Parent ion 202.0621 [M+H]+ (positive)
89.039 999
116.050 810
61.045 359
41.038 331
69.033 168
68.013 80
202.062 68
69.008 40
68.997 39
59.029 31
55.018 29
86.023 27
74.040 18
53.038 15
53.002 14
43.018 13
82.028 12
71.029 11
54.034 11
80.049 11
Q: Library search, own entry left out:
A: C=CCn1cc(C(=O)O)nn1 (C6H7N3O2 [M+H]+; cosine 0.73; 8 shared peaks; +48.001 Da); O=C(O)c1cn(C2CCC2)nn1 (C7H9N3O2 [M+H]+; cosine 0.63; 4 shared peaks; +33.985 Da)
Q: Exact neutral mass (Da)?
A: 201.0550
Q: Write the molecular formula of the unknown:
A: C7H8FN3O3
Q: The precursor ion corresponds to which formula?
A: C7H9FN3O3+
Q: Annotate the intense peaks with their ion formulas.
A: 89.039 C4H6FO+; 69.033 C4H5O+; 61.045 C3H6F+; 59.029 C3H4F+; 41.038 C3H5+
Q: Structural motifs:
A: carboxylic acid
Q: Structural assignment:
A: O=C(O)c1cn(C2COCC2F)nn1
Q: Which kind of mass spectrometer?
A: Orbitrap ID-X
Q: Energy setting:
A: NCE 45
